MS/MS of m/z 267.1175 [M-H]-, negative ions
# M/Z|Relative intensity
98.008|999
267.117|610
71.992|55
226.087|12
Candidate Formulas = C11H14F2N6 (-0.1 ppm), C13H20N2O2S (+0.8 ppm), C10H18F2N2O4 (+4.9 ppm), C9H20N2O7 (-8.5 ppm); 20 CHNOPSFCl formulas within 10 ppm
Formula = C13H20N2O2S
Fragments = 98.008 C4H4NS-
Smiles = s1cc(C(=O)NCC2CCOC2C(C)C)c(C)n1
Instrument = Bruker timsTOF Pro 2
Collision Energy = stepped 20/40/60 eV
Ccs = 165.9
